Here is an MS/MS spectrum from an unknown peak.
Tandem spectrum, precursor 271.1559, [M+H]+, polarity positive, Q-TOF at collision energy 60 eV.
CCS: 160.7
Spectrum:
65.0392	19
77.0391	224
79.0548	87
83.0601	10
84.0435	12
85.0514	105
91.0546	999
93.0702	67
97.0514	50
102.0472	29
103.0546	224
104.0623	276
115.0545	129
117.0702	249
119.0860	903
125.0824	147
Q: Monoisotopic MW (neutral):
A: 270.1481
Q: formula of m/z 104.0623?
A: C8H8+
Q: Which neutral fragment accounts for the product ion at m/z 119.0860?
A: C6H8N4O
Q: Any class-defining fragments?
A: 91.0546 = benzyl/tropylium, 77.0391 = phenyl
Q: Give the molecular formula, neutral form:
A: C15H18N4O
Q: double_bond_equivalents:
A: 9
Q: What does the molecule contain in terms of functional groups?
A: amide; benzene ring
Q: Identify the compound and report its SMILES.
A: Cc1ccc(C)c(CC(=O)Nc2nncn2C2CC2)c1
